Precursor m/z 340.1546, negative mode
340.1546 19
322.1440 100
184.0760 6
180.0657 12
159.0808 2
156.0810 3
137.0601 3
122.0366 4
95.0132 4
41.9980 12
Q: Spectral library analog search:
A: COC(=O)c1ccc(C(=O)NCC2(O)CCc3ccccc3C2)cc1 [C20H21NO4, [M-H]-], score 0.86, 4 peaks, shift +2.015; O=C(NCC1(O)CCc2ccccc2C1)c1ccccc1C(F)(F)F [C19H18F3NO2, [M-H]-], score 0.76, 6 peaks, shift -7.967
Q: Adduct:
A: [M-H]-
Q: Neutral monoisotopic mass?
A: 341.1627
Q: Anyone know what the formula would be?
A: C20H23NO4
Q: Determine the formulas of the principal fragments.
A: 322.1440 C20H20NO3-, 184.0760 C12H10NO-, 180.0657 C9H10NO3-, 137.0601 C8H9O2-, 122.0366 C7H6O2-, 95.0132 C5H3O2-, 41.9980 CNO-
Q: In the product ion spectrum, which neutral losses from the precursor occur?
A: H2O (water) to 322.1440
Q: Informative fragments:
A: 41.9980 = cyanate
Q: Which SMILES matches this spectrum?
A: COc1cc(OC)cc(C(=O)NCC2(O)CCc3ccccc3C2)c1
Q: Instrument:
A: Orbitrap ID-X
Q: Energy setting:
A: merged NCE 20/30/60
